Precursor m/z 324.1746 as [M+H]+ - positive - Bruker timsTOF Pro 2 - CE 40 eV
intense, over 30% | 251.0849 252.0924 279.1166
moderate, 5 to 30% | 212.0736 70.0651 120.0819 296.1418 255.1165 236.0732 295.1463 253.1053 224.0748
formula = C16H25N3O2S
smiles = CCS(=O)(=O)c1ccc(N2CCN(C3CCNC3)CC2)cc1
